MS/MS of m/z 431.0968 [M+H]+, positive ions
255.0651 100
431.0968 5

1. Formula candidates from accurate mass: C21H18O10 (-1.1 ppm), C20H13F3N4O4 (+1.5 ppm), C16H21F3O8S (-3.3 ppm); 159 CHNOPSFCl formulas within 5 ppm
2. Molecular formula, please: C21H18O10
3. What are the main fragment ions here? 255.0651 C15H11O4+
4. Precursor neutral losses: C6H8O6 (an anhydro-hexuronic acid) to 255.0651
5. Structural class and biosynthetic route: Shikimates and Phenylpropanoids / Flavonoids / Flavones
6. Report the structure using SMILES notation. O=C(O)C1OC(Oc2cc(O)c3c(=O)cc(-c4ccccc4)oc3c2)C(O)C(O)C1O
7. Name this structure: Chrysin 7-glucuronide
8. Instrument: Orbitrap ID-X
9. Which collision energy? NCE 20
